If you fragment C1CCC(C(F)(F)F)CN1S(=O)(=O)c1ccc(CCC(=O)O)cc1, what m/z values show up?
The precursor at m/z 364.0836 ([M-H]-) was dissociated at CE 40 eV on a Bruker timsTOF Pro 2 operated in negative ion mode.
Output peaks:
64.969 = 0.03 HO2S-
139.994 = 0.05 C6H4O2S-
167.017 = 0.14 C8H7O2S-
168.025 = 0.07
216.031 = 1.00 C6H9F3NO2S-
292.064 = 0.09 C12H13F3NO2S-
320.094 = 0.02 C14H17F3NO2S-
CCS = 181.1
